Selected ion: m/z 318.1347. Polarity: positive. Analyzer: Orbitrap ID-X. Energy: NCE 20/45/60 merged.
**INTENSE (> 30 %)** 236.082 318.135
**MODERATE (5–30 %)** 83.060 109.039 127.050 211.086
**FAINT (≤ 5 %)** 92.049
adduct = [M+H]+
formula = C18H15N5O
smiles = Cn1ccc(C(=O)Nc2ccc(-c3nc4ccccc4[nH]3)cc2)n1
